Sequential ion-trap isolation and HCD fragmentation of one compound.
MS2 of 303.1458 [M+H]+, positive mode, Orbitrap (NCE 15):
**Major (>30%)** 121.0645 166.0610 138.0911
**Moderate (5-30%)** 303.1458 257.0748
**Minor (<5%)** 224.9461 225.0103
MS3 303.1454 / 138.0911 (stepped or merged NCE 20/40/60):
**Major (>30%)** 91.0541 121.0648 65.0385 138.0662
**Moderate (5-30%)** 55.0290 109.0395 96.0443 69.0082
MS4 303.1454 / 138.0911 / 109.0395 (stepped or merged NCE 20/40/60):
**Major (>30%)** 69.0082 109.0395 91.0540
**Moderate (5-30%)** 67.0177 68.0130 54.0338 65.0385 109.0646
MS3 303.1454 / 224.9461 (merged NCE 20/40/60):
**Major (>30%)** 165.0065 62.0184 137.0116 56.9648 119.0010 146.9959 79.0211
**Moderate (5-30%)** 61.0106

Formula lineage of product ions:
C15H19N4O3+, minus C7H7N3O2 gives C8H12NO+
formula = C15H18N4O3
smiles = O(C)c1ccccc1CNC(=O)Cn1c(N)nc(C)cc1=O
name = 2-(2-AMINO-4-METHYL-6-OXO-1,6-DIHYDROPYRIMIDIN-1-YL)-N-[(2-METHOXYPHENYL)METHYL]ACETAMIDE
